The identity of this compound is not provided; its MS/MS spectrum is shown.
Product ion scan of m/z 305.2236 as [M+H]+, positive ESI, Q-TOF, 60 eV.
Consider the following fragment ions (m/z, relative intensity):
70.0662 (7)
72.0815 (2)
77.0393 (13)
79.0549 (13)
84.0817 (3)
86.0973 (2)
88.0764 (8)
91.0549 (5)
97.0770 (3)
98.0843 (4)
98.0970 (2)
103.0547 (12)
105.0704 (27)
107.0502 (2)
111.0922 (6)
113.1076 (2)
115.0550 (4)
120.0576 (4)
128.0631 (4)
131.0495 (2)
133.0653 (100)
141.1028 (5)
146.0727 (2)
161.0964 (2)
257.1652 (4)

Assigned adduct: [M+H]+. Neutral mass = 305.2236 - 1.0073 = 304.2163 Da.
Within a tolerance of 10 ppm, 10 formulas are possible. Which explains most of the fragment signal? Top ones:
C11H28N8S +1.8 ppm, 15%
C18H28N2O2 +4.1 ppm, 96%
C13H29ClN6 +6.9 ppm, 55%
C23H28 -9.1 ppm, 33%
C11H25FN8O +9.2 ppm, 24%
Checked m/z 88.0764 again - fits C4H10NO+ under C18H28N2O2, nothing fits under C13H29ClN6.
Given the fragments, C18H28N2O2 is the most plausible formula (+4.1 ppm; RDBE 6).
Explained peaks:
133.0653 C9H9O+, loss of C9H20N2O
111.0922 C6H11N2+, loss of C12H18O2
105.0704 C8H9+, loss of C10H20N2O2
103.0547 C8H7+, loss of C10H22N2O2
91.0549 C7H7+, loss of C11H22N2O2; benzyl/tropylium
88.0764 C4H10NO+, loss of C14H19NO
79.0549 C6H7+, loss of C12H22N2O2
77.0393 C6H5+, loss of C12H24N2O2; phenyl
70.0662 C4H8N+, loss of C14H21NO2
Here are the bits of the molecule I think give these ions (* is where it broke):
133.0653 *Cc1ccc2c(c1)CCO2
Everything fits CC1CN(CCCc2ccc3c(c2)CCO3)CCN1CCO, a C18H28N2O2 molecule.
FYI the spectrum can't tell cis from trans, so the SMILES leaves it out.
